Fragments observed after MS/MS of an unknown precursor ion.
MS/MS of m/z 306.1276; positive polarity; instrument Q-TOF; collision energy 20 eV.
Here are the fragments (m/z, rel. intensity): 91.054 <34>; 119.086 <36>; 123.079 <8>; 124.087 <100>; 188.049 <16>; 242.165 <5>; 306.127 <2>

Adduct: [M+H]+
Neutral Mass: 305.1198
Precursor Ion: C15H20N3O2S+
Fragments: 124.087 C6H10N3+, 119.086 C9H11+, 91.054 C7H7+
Formula: C15H19N3O2S
Smiles: CCC(c1ccccc1)S(=O)(=O)Cc1nc(C2CC2)n[nH]1
Name: 3-cyclopropyl-5-[(1-phenylpropanesulfonyl)methyl]-1H-1,2,4-triazole
